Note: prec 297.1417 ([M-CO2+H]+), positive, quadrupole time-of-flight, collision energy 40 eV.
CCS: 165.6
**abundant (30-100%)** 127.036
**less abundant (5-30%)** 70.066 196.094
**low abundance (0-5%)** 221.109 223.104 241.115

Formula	C16H18F2N2O4
Smiles	CC(C(=O)O)C(=O)NC1CCCN(Cc2ccc(F)cc2F)C1=O
